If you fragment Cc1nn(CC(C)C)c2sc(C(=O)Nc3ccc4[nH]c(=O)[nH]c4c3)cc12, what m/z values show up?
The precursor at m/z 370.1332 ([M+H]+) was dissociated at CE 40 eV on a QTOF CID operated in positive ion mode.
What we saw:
strong (>30%): 139.0334 [C6H7N2S+] 148.0516 [C7H6N3O+] 165.0127 [C7H5N2OS+] 314.0717 [C14H12N5O2S+]
medium (5-30%): 106.0536 [C6H6N2+] 150.0669 [C7H8N3O+] 176.0465 [C8H6N3O2+] 180.0238 [C7H6N3OS+] 221.0751 [C11H13N2OS+]
CCS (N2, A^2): 198.5
